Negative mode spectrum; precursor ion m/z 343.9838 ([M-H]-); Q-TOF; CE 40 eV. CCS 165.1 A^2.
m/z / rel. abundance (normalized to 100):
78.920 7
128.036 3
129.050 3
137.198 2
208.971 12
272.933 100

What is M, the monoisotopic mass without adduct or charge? 344.9895
Molecular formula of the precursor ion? C10H11BrN5O2S-
Main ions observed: 78.920 Br-
Annotate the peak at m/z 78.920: Br-
Fragment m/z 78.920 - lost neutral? C10H11N5O2S
Diagnostic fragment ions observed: 78.920 = bromide
Which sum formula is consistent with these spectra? C10H12BrN5O2S
Rings/DBs: 7
Which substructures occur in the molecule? sulfonamide, benzene ring, aryl bromide
In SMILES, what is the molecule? Cc1cc(Br)cc(S(=O)(=O)NCc2nnn(C)n2)c1
